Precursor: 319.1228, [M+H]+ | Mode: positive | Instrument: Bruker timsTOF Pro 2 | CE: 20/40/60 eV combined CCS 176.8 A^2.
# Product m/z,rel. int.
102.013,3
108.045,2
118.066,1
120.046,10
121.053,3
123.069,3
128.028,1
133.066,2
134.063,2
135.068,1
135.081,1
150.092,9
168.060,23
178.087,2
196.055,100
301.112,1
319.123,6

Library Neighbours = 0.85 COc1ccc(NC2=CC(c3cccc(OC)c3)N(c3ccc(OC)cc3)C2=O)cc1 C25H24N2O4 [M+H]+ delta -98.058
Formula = C15H18N4O2S
Fragments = 196.055 C8H10N3OS+; 168.060 C7H10N3S+; 120.046 C7H6NO+
Smiles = COc1ccccc1NC(=O)C(C)Sc1nncn1C1CC1
